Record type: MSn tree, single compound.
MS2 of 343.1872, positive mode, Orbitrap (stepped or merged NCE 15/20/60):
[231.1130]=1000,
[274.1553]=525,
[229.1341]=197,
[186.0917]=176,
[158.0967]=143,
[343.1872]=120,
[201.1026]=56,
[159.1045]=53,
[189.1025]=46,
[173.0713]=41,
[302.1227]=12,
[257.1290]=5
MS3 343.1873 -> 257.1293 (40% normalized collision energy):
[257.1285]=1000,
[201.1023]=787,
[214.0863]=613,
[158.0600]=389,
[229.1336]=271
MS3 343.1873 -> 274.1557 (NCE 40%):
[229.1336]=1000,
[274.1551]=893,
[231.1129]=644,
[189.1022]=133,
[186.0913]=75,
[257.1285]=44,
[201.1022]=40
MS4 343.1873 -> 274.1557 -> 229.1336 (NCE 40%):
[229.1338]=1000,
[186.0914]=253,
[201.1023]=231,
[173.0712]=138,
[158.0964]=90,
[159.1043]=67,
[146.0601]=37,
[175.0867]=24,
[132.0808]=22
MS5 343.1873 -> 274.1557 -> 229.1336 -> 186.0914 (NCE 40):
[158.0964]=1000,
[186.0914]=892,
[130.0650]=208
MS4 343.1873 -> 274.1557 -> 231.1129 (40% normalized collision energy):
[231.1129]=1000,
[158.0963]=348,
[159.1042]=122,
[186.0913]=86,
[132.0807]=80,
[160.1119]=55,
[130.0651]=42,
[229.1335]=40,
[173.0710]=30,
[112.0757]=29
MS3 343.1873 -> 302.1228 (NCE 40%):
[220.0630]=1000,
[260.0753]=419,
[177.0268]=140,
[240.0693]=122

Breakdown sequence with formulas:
C17H23N6O2+ -(C2H6N4)-> C15H17N2O2+
C17H23N6O2+ -(C2H3N3)-> C15H20N3O2+ -(CH3NO)-> C14H17N2O+ -(C2H5N)-> C12H12NO+
C17H23N6O2+ -(C2H3N3)-> C15H20N3O2+ -(C2H5N)-> C13H15N2O2+
1. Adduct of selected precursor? [M+H]+
2. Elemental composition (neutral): C17H22N6O2
3. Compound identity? 1-(4-{[2-(1H-1,2,4-triazol-1-yl)ethyl]carbamoyl}phenyl)piperidine-3-carboxamide
4. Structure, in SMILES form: NC(=O)C1CCCN(c2ccc(C(=O)NCCn3cncn3)cc2)C1
